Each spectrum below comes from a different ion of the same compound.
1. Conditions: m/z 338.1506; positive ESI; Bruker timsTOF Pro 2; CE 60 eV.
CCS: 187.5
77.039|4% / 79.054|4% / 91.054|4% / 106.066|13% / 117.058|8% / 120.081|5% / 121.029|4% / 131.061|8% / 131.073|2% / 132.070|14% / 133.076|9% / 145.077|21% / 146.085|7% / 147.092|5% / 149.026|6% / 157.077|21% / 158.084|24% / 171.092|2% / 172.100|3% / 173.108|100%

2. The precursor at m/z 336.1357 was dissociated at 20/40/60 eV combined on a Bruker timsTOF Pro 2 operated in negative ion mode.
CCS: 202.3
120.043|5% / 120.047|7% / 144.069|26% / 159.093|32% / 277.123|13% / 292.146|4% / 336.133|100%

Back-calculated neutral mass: 337.1433 from 338.1506 as [M+H]+; 337.1430 from 336.1357 as [M-H]-.
{"formula": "C19H19N3O3", "fragments": "from the [M-H]- precursor, 292.146 C18H18N3O-, 159.093 C10H11N2-, 144.069 C9H8N2-, 120.047 C7H6NO-", "smiles": "Cc1ccc2c(c1)nc(CCNC(=O)c1ccc(C(=O)O)cc1)n2C"}
